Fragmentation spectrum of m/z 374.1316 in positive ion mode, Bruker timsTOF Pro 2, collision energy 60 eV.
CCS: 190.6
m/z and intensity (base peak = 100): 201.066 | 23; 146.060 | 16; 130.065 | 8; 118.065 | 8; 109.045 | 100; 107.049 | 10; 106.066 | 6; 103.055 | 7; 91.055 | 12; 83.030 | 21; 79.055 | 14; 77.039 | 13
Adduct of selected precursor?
[M+H]+
Proposed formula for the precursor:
C19H18F2N3O3+
Fragment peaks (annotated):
201.066 C11H9N2O2+; 109.045 C7H6F+; 79.055 C6H7+
Can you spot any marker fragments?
91.055 = benzyl/tropylium, 77.039 = phenyl
Which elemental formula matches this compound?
C19H17F2N3O3
Degrees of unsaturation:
12
Annotated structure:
c1cc(C)ccc1-n1[nH]c(C(=O)NCc2ccccc2OC(F)F)cc1=O
